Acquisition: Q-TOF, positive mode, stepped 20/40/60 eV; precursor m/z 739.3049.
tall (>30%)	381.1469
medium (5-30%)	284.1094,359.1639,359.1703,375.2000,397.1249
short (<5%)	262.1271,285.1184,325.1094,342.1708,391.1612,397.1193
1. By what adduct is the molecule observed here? [2M+Na]+
2. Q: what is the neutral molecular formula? C17H22N6OS
3. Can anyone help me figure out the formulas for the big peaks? 381.1469 C17H22N6NaOS+
4. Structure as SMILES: CCN(CC)c1ccc(-c2nnc(SCc3nc(C)no3)n2C)cc1
